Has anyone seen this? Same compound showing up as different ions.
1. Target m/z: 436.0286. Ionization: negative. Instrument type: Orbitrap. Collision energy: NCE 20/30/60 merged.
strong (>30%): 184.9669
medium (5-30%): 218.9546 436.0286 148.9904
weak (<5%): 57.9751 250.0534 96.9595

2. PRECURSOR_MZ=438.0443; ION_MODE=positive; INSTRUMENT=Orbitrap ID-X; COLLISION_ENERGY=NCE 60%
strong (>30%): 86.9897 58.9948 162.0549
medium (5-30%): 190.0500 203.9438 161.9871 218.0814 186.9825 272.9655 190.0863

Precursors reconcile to 437.0359 from 436.0286 as [M-H]-, 437.0370 from 438.0443 as [M+H]+.
- Give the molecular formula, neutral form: C19H17Cl2N3O3S
- Assign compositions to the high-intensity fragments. from the [M-H]- precursor, 218.9546 C7H5Cl2N2S-; 57.9751 CNS-
- Inferred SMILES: CCOc1ccc(NC(=O)C2CC(=O)N=C(Nc3ccc(Cl)c(Cl)c3)S2)cc1
